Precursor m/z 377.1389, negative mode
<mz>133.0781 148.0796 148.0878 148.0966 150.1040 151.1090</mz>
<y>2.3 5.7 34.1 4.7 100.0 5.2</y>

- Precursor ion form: [M+HCOO]-
- Candidate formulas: C17H21ClN4O (+0.9 ppm), C22H20O3 (-1.6 ppm), C17H23F3OS (-4.4 ppm), C14H21FN2O6 (+7.0 ppm), C16H22F2O5 (-8.5 ppm); 60 CHNOPSFCl formulas within 10 ppm
- Assigned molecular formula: C17H21ClN4O
- Annotate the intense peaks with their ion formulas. 150.1040 C8H12N3-, 148.0878 C8H10N3-
- Degree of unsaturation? 9
- Can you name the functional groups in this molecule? urea, benzene ring, piperidine, pyrazole, aryl chloride
- What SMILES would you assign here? Cc1ccc(Cl)cc1CNC(=O)N1CCC(c2ccn[nH]2)CC1
- Instrument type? Bruker timsTOF Pro 2
- Which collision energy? 60 eV
- CCS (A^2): 191.2
